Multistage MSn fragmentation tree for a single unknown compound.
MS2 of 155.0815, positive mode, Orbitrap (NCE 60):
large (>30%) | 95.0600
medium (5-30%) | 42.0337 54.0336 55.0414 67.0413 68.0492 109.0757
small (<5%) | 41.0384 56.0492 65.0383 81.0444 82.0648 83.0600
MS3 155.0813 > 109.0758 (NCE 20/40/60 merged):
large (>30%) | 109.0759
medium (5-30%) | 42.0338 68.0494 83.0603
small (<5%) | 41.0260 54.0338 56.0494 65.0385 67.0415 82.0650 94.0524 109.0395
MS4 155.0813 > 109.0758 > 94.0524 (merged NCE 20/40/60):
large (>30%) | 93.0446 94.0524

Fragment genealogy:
C7H11N2O2+ -(CH2O2)-> C6H9N2+ -(CH3)-> C5H6N2+
- Adduct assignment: [M+H]+
- Chemical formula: C7H10N2O2
- Assigned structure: Cn1ccc(CCC(=O)O)n1
